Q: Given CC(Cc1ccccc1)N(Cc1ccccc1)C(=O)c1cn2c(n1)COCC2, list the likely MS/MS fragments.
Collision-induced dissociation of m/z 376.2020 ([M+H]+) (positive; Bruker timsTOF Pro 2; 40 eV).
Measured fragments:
strong (>30%): 91.0547 151.0508 215.1186
medium (5-30%): 137.0716
weak (<5%): 107.0247 131.0861 181.1020 185.1080 241.0978
CCS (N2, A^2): 189.2
